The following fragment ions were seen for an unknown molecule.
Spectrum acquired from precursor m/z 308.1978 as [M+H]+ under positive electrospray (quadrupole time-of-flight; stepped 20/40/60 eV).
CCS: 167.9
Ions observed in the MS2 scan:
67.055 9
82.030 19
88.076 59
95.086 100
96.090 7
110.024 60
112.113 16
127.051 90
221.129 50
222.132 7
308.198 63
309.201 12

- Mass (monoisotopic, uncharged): 307.1896
- Formula, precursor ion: C16H26N3O3+
- Base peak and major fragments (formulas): 221.129 C12H17N2O2+; 127.051 C5H7N2O2+; 112.113 C7H14N+; 110.024 C5H4NO2+; 95.086 C7H11+; 88.076 C4H10NO+; 82.030 C4H4NO+; 67.055 C5H7+
- Composition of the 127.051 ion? C5H7N2O2+
- List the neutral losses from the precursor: C4H9NO (morpholine) to 221.129
- Suggest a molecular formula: C16H25N3O3
- Rings/DBs: 6
- Functional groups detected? amide, tertiary amine, morpholine
- Deduced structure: CC(NC(=O)Cc1ccon1)C1(N2CCOCC2)CCCC1
- Any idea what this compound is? N-{1-[1-(morpholin-4-yl)cyclopentyl]ethyl}-2-(1,2-oxazol-3-yl)acetamide
